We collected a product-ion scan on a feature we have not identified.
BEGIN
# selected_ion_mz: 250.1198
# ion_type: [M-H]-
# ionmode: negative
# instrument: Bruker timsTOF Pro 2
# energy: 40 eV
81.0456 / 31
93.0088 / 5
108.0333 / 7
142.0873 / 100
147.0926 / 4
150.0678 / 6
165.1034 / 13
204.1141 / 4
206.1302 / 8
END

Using [M-H]-, the arithmetic 250.1198 + 1.0073 gives 251.1271 Da for M.
Within 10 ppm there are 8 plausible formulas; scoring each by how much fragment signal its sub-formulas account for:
C12H17N3O3 +0.3 ppm, 97%
C9H18FN3O4 -4.2 ppm, 79%
C10H22NO4P -6.2 ppm, 56%
Of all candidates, C12H17N3O3 explains the product ions best (+0.3 ppm, RDBE 6).
Identify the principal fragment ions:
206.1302 C11H16N3O-, loss of carbon dioxide (CO2)
204.1141 C11H14N3O-, loss of formic acid (or H2O + CO) (CH2O2)
165.1034 C9H13N2O-, loss of C3H3NO2
150.0678 C7H8N3O-, loss of C5H8O2
142.0873 C7H12NO2-, loss of C5H4N2O
108.0333 C5H4N2O-, loss of C7H12NO2
93.0088 C4HN2O-, loss of C8H15NO2
81.0456 C4H5N2-, loss of C8H11NO3
Which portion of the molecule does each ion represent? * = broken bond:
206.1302 *C1CCN(C(=O)c2cn[nH]c2C)C(C)C1
204.1141 *C1CCN(C(=O)c2cn[nH]c2C)C(C)C1
142.0873 *N1CCC(C(=O)O)CC1C
108.0333 *C(=O)c1cn[nH]c1C
Output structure Cc1[nH]ncc1C(=O)N1CCC(C(=O)O)CC1C, formula C12H17N3O3.
